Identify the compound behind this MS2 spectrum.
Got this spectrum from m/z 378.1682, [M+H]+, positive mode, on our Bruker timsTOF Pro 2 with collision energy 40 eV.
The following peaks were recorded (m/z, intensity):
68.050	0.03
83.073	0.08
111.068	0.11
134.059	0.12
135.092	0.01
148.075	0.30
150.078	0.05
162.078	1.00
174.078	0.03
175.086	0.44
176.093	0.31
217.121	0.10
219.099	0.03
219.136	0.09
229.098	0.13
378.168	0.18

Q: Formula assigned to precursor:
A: C19H20N7O2+
Q: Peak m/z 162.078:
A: C7H8N5+
Q: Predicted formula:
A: C19H19N7O2
Q: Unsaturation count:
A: 14
Q: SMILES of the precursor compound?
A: Cc1cc(N2CCN(C(=O)COc3ccccc3C#N)CC2)n2ncnc2n1
